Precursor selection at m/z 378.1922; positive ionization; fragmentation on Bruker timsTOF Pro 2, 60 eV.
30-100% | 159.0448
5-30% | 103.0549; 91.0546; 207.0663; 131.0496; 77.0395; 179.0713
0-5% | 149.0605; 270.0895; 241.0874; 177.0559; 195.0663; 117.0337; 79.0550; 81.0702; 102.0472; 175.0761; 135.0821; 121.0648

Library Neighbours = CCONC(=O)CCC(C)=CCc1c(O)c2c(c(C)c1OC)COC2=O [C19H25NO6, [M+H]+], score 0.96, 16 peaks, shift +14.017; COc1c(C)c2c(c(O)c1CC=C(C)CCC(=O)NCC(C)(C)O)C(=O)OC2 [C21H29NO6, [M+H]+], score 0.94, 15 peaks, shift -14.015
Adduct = [M+H]+
Neutral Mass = 377.1838
Formula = C20H27NO6
Fragments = 159.0448 C10H7O2+; 103.0549 C8H7+; 91.0546 C7H7+
Diagnostic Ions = 91.0546 = benzyl/tropylium, 77.0395 = phenyl
Groups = lactone; amide; phenol; alcohol; methoxy; benzene ring
Smiles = COc1c(C)c2c(c(O)c1CC=C(C)CCC(=O)NCC(C)O)C(=O)OC2
